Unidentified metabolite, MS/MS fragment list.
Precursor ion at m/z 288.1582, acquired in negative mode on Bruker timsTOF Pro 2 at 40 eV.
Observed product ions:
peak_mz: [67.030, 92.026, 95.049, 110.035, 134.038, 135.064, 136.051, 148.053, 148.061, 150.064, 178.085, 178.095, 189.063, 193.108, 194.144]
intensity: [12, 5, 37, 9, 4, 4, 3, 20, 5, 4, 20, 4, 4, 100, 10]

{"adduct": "[M-H]-", "fragments": "193.108 C9H13N4O-; 189.063 C8H7N5O-; 178.095 C9H12N3O-; 136.051 C6H6N3O-; 110.035 C4H4N3O-; 92.026 C4H2N3-; 67.030 C3H3N2-", "formula": "C13H19N7O", "smiles": "Cc1nnc2n1CC(CN(C)C)N(C(=O)c1cc[nH]n1)C2"}
